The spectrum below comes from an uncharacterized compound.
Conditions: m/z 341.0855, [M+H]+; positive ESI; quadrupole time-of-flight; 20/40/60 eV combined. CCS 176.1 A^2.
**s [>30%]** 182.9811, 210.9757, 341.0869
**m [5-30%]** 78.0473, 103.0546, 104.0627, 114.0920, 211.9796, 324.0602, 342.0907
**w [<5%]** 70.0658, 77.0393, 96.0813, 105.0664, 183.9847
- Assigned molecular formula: C15H21BrN2O2
- Present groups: amide; secondary amine; benzene ring; aryl bromide
- Tentative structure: C1CCOC(CNC(=O)c2cc(C)c(Br)cc2C)CN1
